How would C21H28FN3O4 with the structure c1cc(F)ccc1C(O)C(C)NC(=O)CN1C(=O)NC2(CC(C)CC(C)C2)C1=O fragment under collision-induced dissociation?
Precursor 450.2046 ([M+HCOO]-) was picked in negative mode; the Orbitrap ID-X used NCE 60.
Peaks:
mz,intensity
41.9981,100
209.1289,96
195.1133,84
129.0665,21
192.1024,20
223.0882,15
127.0508,12
290.1507,10
